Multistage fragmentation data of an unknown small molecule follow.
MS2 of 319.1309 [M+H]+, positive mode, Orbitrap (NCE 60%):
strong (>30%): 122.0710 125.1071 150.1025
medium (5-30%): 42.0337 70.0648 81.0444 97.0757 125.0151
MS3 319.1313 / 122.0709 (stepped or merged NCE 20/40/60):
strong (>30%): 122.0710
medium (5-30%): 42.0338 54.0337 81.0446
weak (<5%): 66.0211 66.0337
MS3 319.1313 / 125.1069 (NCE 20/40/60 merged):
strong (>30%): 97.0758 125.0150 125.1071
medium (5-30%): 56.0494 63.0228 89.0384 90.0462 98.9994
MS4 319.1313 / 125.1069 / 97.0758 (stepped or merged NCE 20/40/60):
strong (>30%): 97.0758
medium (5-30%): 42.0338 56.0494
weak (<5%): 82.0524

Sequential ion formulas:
C16H20ClN4O+, minus C10H12ClNO gives C6H8N3+
C16H20ClN4O+, minus C9H7ClN2O gives C7H13N2+, minus C2H4 gives C5H9N2+
Determine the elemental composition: C16H19ClN4O. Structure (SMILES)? CCn1nc(C)c(C=NNC(=O)Cc2ccc(Cl)cc2)c1C.
